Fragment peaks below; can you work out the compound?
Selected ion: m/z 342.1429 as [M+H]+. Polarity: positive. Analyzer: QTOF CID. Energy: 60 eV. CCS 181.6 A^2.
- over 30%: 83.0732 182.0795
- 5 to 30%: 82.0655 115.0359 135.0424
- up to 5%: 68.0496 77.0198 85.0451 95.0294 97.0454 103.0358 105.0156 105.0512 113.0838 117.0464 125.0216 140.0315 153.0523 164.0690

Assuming [M+H]+, what neutral mass results? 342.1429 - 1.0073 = 341.1356 Da.
57 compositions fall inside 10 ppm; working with C16H18F3N3O2 (+1.5 ppm; RDBE 8).
MS2 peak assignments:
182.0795 C7H11F3NO+, loss of C9H8N2O
164.0690 C7H9F3N+, loss of C9H10N2O2
135.0424 C6H6F3+, loss of C10H13N3O2
125.0216 C4H4F3O+, loss of C12H15N3O
115.0359 C6H5F2+, loss of C10H14FN3O2
83.0732 C5H9N+, loss of C11H10F3N2O2
82.0655 C5H8N+, loss of C11H11F3N2O2
77.0198 C3H3F2+, loss of C13H16FN3O2
68.0496 C4H6N+, loss of C12H13F3N2O2
Fragment-to-structure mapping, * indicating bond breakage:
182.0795 *CN1CCCC1C(O)C(F)(F)F
164.0690 *CN1CCCC1C(*)C(F)(F)F
125.0216 *CC(*)C(O)C(F)(F)F
83.0732 *CN1CCCC1*
Note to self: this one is c1(C#N)ccc(NC(=O)CCN2CCCC2C(O)C(F)(F)F)cc1, C16H18F3N3O2.
